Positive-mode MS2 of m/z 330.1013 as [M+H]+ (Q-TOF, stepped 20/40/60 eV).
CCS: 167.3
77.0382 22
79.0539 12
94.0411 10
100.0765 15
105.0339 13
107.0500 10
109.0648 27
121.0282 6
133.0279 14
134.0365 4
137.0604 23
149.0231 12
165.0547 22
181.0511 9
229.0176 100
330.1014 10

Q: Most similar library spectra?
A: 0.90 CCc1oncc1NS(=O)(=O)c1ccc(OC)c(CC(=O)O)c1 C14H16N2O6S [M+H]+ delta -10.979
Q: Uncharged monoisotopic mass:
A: 329.0933
Q: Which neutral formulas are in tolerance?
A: C9H18Cl2FN7O (+1.9 ppm), C14H19NO6S (+2.2 ppm), C14H17ClF5N (-8.9 ppm), C18H19NOS2 (+9.8 ppm), C10H21ClN3O5P (+10.0 ppm); 61 CHNOPSFCl formulas within 10 ppm
Q: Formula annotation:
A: C14H19NO6S
Q: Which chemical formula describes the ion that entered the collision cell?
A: C14H20NO6S+
Q: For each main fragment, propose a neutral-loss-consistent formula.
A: 229.0176 C9H9O5S+, 165.0547 C9H9O3+, 137.0604 C8H9O2+, 109.0648 C7H9O+, 77.0382 C6H5+
Q: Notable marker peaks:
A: 77.0382 = phenyl
Q: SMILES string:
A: COc1ccc(S(=O)(=O)N2CCOCC2C)cc1CC(=O)O
